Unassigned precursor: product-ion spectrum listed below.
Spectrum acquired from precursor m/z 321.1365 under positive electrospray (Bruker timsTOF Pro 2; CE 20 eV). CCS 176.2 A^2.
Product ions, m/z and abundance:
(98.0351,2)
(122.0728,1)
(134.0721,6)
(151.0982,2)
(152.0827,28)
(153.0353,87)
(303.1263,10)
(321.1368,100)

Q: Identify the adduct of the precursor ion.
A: [M+H]+
Q: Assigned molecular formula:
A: C15H17FN4O3
Q: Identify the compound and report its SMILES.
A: COc1ccc(C(=O)NCC2CCC(c3ncn[nH]3)O2)cc1F
